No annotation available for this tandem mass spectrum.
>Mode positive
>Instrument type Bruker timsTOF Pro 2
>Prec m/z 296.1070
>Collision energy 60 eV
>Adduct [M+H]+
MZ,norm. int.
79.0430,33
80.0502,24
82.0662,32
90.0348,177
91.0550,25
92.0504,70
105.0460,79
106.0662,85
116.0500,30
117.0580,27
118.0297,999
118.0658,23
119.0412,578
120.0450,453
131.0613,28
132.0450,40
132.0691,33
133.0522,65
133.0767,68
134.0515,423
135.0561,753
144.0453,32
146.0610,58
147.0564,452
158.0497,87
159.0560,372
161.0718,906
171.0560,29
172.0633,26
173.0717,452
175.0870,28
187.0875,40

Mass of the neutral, [M+H]+ basis: 296.1070 - 1.0073 = 295.0997 Da
Mass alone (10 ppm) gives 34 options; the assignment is C13H17N3O3S, error +2.2 ppm, RDBE 7.
Fragment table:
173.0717 C10H9N2O+, loss of C3H9NO2S
161.0718 C9H9N2O+, loss of C4H9NO2S
147.0564 C8H7N2O+, loss of C5H11NO2S
135.0561 C7H7N2O+, loss of C6H11NO2S
120.0450 C7H6NO+, loss of C6H12N2O2S
119.0412 C4H9NOS+, loss of C9H9N2O2
118.0297 C7H4NO+, loss of C6H14N2O2S
Cleaved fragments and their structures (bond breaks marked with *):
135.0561 *N(*)c1nccc2occc12
120.0450 *c1nccc2occc12
118.0297 *c1nccc2occc12
Final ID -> C1C(C)N(S(C)(=O)=O)CCN1c1nccc2occc12 | C13H17N3O3S
